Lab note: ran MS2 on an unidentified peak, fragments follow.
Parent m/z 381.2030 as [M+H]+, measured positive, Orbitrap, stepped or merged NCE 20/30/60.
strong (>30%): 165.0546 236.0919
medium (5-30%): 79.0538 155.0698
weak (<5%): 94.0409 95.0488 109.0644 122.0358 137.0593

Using [M+H]+, the arithmetic 381.2030 - 1.0073 gives 380.1957 Da for M.
5 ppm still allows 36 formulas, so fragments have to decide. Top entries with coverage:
C12H28N8O4S +0.8 ppm, 100%
C19H28N2O6 +2.6 ppm, 100%
C15H27F3N6S -3.4 ppm, 56%
C17H25FN6O3 -3.9 ppm, 65%
Result: C19H28N2O6 (+2.6 ppm, RDBE 7). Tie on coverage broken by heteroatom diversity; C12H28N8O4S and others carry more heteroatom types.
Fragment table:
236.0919 C12H14NO4+, loss of C7H15NO2
165.0546 C9H9O3+, loss of C10H20N2O3
155.0698 C8H11O3+, loss of C11H18N2O3
137.0593 C8H9O2+, loss of C11H20N2O4
122.0358 C7H6O2+, loss of C12H23N2O4
95.0488 C6H7O+, loss of C13H22N2O5
79.0538 C6H7+, loss of C13H22N2O6
Compound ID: methyl N-)(3,4-dimethoxyphenyl)carbonyl(-beta-alanylleucinate; molecular formula C19H28N2O6; SMILES COC(=O)C(CC(C)C)NC(=O)CCNC(=O)c1ccc(OC)c(OC)c1
